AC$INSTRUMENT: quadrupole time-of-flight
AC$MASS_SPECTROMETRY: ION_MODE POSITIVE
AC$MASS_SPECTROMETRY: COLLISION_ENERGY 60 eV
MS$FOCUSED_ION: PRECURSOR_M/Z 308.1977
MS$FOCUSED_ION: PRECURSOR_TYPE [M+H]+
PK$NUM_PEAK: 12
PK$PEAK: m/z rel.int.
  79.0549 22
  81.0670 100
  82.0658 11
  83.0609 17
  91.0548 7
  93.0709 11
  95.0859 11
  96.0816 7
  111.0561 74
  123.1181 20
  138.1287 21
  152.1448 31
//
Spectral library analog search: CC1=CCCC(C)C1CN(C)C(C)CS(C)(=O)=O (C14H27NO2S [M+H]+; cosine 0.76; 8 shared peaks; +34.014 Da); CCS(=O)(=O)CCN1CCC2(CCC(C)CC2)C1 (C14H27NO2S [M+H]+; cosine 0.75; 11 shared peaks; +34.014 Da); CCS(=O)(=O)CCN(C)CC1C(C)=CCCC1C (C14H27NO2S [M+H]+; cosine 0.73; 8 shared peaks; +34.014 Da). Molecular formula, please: C16H25N3O3. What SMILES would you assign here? CCc1noc(COCC(=O)N2CC(C)(C)C3CCCC32)n1.
